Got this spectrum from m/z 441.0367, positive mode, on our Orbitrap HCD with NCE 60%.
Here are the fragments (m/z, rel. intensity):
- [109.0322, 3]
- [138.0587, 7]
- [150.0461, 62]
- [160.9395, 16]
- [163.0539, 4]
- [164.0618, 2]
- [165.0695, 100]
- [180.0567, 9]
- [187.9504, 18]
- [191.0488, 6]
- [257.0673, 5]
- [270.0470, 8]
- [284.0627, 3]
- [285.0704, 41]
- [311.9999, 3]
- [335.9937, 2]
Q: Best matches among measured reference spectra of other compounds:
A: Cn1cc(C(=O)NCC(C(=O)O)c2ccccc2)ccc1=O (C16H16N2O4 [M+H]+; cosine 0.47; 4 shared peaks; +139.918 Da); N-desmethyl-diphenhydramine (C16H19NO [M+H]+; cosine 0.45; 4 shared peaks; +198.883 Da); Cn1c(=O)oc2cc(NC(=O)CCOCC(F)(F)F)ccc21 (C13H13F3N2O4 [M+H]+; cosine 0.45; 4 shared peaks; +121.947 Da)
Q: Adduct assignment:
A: [M+H]+
Q: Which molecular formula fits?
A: C17H15BrF2N4O3
Q: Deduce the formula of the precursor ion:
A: C17H16BrF2N4O3+
Q: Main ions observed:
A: 187.9504 C6H4BrFN+; 180.0567 C8H7FN3O+
Q: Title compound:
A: Binimetinib
Q: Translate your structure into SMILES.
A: Cn1cnc2c(F)c(Nc3ccc(Br)cc3F)c(C(=O)NOCCO)cc21
